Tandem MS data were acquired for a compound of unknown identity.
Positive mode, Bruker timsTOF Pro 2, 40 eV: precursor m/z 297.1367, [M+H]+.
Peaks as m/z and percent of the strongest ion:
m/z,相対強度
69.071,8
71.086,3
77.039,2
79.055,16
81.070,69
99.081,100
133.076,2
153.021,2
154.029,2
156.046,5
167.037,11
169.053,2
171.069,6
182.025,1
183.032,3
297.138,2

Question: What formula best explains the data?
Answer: C15H21ClN2O2
Question: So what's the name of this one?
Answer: (2S,4S)-N-[3-chloro-2-(dimethylamino)phenyl]-4-methyloxane-2-carboxamide
Question: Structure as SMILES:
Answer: CC1CCOC(C(=O)Nc2cccc(Cl)c2N(C)C)C1
